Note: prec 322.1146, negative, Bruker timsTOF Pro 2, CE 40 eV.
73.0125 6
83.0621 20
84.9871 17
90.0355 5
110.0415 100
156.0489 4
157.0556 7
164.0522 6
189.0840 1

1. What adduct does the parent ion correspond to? [M-H]-
2. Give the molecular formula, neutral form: C14H18FN5OS
3. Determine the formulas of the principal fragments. 164.0522 C9H7FNO-, 157.0556 C5H9N4S-, 110.0415 C6H5FN-, 73.0125 C3H5S-
4. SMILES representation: CCCn1nnnc1CSC(C)C(=O)Nc1cccc(F)c1
